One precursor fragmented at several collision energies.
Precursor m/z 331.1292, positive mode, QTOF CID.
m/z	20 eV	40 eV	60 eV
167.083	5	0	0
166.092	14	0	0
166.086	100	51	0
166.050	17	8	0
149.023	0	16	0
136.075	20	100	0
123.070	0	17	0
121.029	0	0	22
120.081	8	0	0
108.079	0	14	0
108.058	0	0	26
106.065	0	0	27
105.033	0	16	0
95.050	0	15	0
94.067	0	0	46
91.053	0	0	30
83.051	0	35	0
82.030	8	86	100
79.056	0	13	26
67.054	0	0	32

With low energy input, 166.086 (C9H12NO2+) is the prominent product ion; with high energy input, 82.030 (C4H4NO+) is.
1. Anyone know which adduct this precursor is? [M+H]+
2. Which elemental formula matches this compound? C17H18N2O5
3. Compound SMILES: Cc1cc(C2(NC(=O)c3cccc(C(=O)O)c3)CCOCC2)on1
